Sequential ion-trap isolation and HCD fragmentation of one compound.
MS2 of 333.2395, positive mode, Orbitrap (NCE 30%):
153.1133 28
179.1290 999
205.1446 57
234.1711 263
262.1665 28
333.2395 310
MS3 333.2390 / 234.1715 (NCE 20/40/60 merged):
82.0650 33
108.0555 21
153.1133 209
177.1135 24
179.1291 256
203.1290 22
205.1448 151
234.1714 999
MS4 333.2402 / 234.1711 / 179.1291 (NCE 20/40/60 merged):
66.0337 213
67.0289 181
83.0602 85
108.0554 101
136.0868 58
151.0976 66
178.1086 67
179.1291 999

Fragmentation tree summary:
C17H29N6O+, minus C5H9NO gives C12H20N5+, minus C3H5N gives C9H15N4+
Q: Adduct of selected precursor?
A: [M+H]+
Q: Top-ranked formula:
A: C17H28N6O
Q: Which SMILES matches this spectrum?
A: CCNc1cc(C)nc(N2CCN(CC(=O)N3CCCC3)CC2)n1
Q: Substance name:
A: 2-{4-[4-(ethylamino)-6-methylpyrimidin-2-yl]piperazin-1-yl}-1-(pyrrolidin-1-yl)ethan-1-one
